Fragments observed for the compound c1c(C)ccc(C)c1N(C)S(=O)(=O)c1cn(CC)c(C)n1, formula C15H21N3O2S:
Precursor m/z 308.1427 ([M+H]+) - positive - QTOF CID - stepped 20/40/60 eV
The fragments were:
91.0549|3 = C7H7+
118.0771|3 = C9H10+
120.0812|63 = C8H10N+
134.0968|14 = C9H12N+
135.1050|100 = C9H13N+
308.1433|11 = C15H22N3O2S+
Collision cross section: 172.6
